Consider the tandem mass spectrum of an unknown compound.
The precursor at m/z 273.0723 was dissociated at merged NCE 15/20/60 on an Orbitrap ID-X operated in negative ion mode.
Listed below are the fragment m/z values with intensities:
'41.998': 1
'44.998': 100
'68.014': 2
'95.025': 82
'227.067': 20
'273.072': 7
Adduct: [M+HCOO]-
Neutral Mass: 228.0746
Formula: C9H12N2O5
Rdbe: 5
Class: Nucleosides, nucleotides, and analogues / Pyrimidine nucleosides
Smiles: O=c1ncccn1C1OC(CO)C(O)C1O
Name: Zebularine
